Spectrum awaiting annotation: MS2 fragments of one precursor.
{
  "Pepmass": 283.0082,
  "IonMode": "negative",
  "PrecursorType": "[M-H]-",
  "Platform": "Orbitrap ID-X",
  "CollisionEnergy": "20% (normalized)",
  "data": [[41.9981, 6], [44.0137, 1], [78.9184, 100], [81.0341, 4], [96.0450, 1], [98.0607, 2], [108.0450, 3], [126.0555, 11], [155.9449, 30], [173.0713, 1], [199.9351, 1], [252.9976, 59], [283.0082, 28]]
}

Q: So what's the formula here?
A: C11H13BrN2O2
Q: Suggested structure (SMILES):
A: O=C(NC1(CCO)CC1)c1ccncc1Br
